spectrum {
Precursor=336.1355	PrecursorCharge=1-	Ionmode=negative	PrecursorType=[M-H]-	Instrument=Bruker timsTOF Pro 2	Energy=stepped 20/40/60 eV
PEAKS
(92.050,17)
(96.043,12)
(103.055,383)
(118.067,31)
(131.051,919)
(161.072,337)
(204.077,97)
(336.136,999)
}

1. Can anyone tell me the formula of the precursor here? C19H18N3O3-
2. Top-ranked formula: C19H19N3O3
3. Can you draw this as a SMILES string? Cc1c(C(=O)NC(C)c2ccc(NC(N)=O)cc2)oc2ccccc12
